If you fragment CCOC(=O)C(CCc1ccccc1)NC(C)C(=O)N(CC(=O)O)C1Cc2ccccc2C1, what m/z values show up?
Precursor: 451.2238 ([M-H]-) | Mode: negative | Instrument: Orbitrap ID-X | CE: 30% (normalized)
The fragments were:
74.0241: 6 "C2H4NO2-"
86.0604: 100 "C4H8NO-"
91.0546: 20 "C7H7-"
109.0400: 6 "C5H5N2O-"
113.0713: 5 "C5H9N2O-"
115.0545: 9 "C9H7-"
139.0504: 23 "C6H7N2O2-"
141.0660: 86 "C6H9N2O2-"
146.0966: 11 "C10H12N-"
153.0660: 23 "C7H9N2O2-"
190.0862: 30 "C11H12NO2-"
217.1333: 68 "C13H17N2O-"
227.1177: 13 "C14H15N2O-"
243.1124: 6 "C14H15N2O2-"
245.1281: 20 "C14H17N2O2-"
289.1180: 36 "C15H17N2O4-"
